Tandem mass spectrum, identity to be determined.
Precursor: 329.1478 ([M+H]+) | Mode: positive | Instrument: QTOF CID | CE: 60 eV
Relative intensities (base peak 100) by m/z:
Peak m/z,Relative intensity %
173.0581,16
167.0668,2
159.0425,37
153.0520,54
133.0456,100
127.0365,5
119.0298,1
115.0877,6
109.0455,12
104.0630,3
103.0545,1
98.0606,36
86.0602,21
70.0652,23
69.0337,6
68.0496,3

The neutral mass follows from [M+H]+ as 329.1478 - 1.0073 = 328.1405 Da.
Of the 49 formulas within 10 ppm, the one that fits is C16H19F3N2O2 (+2.0 ppm, RDBE 7).
Can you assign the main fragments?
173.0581 C9H8F3+, loss of C7H12N2O2
159.0425 C8H6F3+, loss of C8H14N2O2
115.0877 C5H11N2O+, loss of C11H9F3O
98.0606 C5H8NO+, loss of C11H12F3NO
86.0602 C4H8NO+, loss of C12H12F3NO
70.0652 C4H8N+, loss of C12H12F3NO2; pyrrolinium (proline/pyrrolidine immonium)
69.0337 C4H5O+, loss of C12H15F3N2O
68.0496 C4H6N+, loss of C12H14F3NO2
Fragment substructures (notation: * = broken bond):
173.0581 *C(C)c1ccc(C(F)(F)F)cc1
159.0425 *C(*)c1ccc(C(F)(F)F)cc1
115.0877 *N1CCC(C(N)=O)C1
70.0652 *C1CCN(*)C1
The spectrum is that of 1-{3-[4-(trifluoromethyl)phenyl]butanoyl}pyrrolidine-3-carboxamide, C16H19F3N2O2, SMILES CC(CC(=O)N1CCC(C(N)=O)C1)c1ccc(C(F)(F)F)cc1.
